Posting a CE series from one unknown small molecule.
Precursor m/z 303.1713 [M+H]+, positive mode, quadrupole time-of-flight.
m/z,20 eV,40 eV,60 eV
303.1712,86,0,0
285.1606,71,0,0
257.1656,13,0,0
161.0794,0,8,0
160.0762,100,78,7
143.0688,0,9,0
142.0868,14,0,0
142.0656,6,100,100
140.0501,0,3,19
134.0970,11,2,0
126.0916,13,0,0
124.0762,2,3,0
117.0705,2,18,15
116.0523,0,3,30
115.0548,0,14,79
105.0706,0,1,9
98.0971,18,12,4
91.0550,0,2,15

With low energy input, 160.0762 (C10H10NO+) is the prominent product ion; with high energy input, 142.0656 (C10H8N+) is.
1. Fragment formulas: 285.1606 C17H21N2O2+; 257.1656 C16H21N2O+; 160.0762 C10H10NO+; 142.0868 C7H12NO2+; 142.0656 C10H8N+; 140.0501 C10H6N+; 134.0970 C9H12N+; 126.0916 C7H12NO+
2. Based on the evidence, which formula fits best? C17H22N2O3
3. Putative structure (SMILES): CC1(C(=O)O)CCCN(C(=O)N2CCc3ccccc3C2)C1
